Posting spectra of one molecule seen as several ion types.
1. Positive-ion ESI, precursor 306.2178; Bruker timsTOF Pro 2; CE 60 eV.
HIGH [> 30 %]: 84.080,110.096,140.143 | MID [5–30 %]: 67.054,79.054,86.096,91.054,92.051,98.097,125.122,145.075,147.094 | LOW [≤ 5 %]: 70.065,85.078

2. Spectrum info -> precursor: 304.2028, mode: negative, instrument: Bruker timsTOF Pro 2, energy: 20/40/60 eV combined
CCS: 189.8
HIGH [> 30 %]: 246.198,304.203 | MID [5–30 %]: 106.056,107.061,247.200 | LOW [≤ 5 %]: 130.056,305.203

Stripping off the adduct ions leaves 305.2105 from 306.2178 as [M+H]+; 305.2101 from 304.2028 as [M-H]-.
{"formula": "C17H27N3O2", "fragments": "from the [M+H]+ precursor, 140.143 C9H18N+; 110.096 C7H12N+; 98.097 C6H12N+; 86.096 C5H12N+; 84.080 C5H10N+", "smiles": "CC(C)CN1CCC(Nc2cccc(NC(=O)CO)c2)CC1"}
